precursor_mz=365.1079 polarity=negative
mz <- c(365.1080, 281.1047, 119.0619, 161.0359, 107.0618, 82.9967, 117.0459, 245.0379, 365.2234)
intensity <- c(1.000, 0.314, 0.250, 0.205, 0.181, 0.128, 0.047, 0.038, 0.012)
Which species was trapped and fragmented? [M-H]-. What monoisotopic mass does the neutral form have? 366.1150. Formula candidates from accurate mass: C19H18N4O2S (+0.4 ppm), C10H22Cl2F2N6O2 (+0.7 ppm), C14H18F4N4OS (+3.9 ppm), C13H22F4O5S (+7.6 ppm), C14H21F6O2P (-8.6 ppm); 122 CHNOPSFCl formulas within 10 ppm. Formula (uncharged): C19H18N4O2S. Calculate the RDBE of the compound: 13. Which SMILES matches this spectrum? O=C(Nc1cccc(C(=O)N2CCCC2c2ncc[nH]2)c1)c1cccs1. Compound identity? N-{3-[2-(1H-imidazol-2-yl)pyrrolidine-1-carbonyl]phenyl}thiophene-2-carboxamide. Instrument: Bruker timsTOF Pro 2. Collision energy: stepped 20/40/60 eV. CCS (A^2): 185.8.
